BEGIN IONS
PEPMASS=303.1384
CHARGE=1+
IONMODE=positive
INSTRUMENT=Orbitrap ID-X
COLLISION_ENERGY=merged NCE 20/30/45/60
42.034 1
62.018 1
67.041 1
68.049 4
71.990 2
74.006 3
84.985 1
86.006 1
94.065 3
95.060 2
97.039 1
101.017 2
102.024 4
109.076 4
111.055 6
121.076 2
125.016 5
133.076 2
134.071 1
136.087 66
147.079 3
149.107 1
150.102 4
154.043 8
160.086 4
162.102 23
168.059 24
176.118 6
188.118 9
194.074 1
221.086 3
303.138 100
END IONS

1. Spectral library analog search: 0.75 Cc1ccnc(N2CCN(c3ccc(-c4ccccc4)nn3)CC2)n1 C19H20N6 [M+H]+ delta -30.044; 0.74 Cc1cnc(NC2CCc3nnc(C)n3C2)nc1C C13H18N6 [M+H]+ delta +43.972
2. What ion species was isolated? [M+H]+
3. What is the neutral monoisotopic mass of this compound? 302.1314
4. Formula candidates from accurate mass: C14H18N6S (-0.8 ppm), C21H18O2 (+1.5 ppm), C16H21F3S (-1.6 ppm); 20 CHNOPSFCl formulas within 5 ppm
5. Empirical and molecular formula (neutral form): C14H18N6S
6. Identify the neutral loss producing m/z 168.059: C7H9N3
7. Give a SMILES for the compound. Cc1ccnc(N2CCN(c3nnc(C4CC4)s3)CC2)n1
